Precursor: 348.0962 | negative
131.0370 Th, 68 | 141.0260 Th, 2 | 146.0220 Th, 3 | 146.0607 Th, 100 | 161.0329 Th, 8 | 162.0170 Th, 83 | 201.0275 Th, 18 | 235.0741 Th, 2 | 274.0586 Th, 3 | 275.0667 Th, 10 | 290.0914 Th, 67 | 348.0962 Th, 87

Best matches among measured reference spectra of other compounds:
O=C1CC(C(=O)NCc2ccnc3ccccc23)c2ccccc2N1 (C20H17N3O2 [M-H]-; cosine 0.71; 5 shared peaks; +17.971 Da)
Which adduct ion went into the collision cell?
[M-H]-
Neutral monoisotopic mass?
349.1038
Candidate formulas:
C17H14F3N3O2 (-1.0 ppm), C20H13F2N3O (+2.3 ppm), C14H24ClN3OS2 (-4.2 ppm); 46 CHNOPSFCl formulas within 5 ppm
Empirical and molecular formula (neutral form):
C17H14F3N3O2
Give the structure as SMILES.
Cn1ccc2c(OCC(=O)Nc3ccc(C(F)(F)F)nc3)cccc21
Compound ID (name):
EiM08-38345
Which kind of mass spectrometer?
Orbitrap ID-X
Collision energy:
stepped or merged NCE 20/30/60
